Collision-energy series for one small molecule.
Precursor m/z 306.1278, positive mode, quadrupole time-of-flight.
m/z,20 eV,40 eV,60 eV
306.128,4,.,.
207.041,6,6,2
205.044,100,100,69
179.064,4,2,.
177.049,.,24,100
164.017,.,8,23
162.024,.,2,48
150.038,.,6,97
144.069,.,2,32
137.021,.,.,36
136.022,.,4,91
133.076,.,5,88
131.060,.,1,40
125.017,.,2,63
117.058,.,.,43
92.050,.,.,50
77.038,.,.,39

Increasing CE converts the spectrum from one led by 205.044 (C10H9N2OS+) to one led by 177.049 (C9H9N2S+).
Adduct: [M+H]+
Determine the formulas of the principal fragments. 205.044 C10H9N2OS+, 177.049 C9H9N2S+, 162.024 C8H6N2S+, 144.069 C9H8N2+, 133.076 C8H9N2+, 131.060 C8H7N2+, 92.050 C6H6N+, 77.038 C6H5+
Provide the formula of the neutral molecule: C15H19N3O2S
Connectivity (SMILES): c1csc(-n2c(C)cc(C(=O)N(CCO)C3CC3)c2C)n1
